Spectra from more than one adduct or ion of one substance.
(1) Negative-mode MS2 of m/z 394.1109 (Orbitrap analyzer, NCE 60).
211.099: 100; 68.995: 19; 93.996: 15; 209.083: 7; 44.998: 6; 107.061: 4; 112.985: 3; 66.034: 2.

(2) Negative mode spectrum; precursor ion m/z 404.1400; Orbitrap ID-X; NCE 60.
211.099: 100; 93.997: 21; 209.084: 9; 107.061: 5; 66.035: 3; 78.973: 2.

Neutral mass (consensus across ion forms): 359.1415 from 394.1109 as [M+Cl]-; 359.1418 from 404.1400 as [M+HCOO]-
Q: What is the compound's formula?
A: C17H21N5O2S
Q: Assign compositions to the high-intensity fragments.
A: from the [M+HCOO]- precursor, 211.099 C12H11N4-, 209.084 C12H9N4-, 93.997 CH4NO2S-
Q: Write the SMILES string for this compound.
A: CS(=O)(=O)NC1CC(Nc2nc(-c3cccnc3)nc3c2CCC3)C1
